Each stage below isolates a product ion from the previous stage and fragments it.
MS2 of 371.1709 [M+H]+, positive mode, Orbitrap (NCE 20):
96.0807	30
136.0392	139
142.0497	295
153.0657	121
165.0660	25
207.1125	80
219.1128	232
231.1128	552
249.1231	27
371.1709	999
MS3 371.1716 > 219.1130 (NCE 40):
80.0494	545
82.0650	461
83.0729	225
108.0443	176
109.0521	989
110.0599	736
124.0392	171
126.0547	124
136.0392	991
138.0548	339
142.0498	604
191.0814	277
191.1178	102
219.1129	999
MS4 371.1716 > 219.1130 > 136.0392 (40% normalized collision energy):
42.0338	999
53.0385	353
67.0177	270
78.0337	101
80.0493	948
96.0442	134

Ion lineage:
C19H23N4O4+ -(C7H8N2O2)-> C12H15N2O2+ -(C5H9N)-> C7H6NO2+
1. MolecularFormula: C19H22N4O4
2. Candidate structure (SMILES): O=C(c1nc(C)oc1C)N1CC2(CCN(C(=O)c3ccn(C)c(=O)c3)C2)C1
